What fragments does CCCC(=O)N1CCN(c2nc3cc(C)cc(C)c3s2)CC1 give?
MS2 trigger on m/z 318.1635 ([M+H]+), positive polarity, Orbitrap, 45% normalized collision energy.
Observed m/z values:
strong (>30%): 248.1217 205.0795
medium (5-30%): 179.0638 71.0490 70.0650 43.0542
weak (<5%): 140.1069 41.0386
